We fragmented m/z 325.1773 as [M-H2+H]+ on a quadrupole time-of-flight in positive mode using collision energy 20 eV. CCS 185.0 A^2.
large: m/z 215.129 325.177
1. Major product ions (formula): 215.129 C12H15N4+
2. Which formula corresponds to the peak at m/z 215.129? C12H15N4+
3. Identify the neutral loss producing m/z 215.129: C5H6N2O
4. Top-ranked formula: C17H22N6O
5. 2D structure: C12CCCC1(c1nnc(C3CC3)o1)CN(c1nnc(C)c(C)n1)C2
